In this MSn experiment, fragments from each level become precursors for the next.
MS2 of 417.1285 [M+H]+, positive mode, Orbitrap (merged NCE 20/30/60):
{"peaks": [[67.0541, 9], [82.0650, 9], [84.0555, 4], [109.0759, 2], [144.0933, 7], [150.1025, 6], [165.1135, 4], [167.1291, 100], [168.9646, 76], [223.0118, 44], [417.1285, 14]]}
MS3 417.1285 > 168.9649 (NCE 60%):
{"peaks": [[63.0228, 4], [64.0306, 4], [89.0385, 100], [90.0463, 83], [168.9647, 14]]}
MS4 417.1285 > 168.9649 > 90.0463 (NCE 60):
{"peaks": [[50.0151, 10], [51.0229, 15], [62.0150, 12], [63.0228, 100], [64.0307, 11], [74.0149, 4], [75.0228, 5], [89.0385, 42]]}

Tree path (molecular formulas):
C20H26BrN4O+ -(C13H20N4O)-> C7H6Br+
1. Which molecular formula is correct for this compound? C20H25BrN4O
2. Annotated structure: Cn1cnnc1C1CCN(C(=O)C2(c3cccc(Br)c3)CCCC2)CC1
